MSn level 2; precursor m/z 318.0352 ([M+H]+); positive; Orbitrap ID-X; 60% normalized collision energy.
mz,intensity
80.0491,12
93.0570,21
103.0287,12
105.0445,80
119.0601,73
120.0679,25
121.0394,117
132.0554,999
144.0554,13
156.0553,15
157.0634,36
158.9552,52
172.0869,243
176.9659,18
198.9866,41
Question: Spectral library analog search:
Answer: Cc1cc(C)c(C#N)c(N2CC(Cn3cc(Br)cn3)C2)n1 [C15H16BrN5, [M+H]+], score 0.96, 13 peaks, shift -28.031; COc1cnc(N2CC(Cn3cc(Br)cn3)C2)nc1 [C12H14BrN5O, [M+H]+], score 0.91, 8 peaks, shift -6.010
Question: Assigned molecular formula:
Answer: C13H12BrN5
Question: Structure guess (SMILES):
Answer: N#Cc1ccc(N2CC(Cn3cc(Br)cn3)C2)nc1
